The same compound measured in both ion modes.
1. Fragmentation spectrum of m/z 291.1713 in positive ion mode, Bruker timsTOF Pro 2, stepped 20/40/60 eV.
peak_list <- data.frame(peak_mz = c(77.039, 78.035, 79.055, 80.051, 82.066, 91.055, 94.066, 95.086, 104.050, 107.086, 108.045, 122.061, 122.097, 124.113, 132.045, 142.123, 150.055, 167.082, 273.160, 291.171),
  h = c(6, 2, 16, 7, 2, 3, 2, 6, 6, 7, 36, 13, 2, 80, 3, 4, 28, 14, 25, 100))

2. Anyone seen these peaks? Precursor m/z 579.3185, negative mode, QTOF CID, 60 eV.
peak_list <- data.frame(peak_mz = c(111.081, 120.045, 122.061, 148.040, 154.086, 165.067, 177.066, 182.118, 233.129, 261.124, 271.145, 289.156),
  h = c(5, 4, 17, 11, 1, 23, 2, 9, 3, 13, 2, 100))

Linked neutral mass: 290.1640 from 291.1713 as [M+H]+, 290.1629 from 579.3185 as [2M-H]-
- What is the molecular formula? C16H22N2O3
- Which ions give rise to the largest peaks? from the [M+H]+ precursor, 273.160 C16H21N2O2+, 150.055 C8H8NO2+, 124.113 C8H14N+, 108.045 C6H6NO+, 79.055 C6H7+
- Inferred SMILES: O=C(CCc1ccc(=O)[nH]c1)N1CCC(O)C12CCCC2
- Identified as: 5-(3-{4-hydroxy-1-azaspiro[4.4]nonan-1-yl}-3-oxopropyl)-1,2-dihydropyridin-2-one
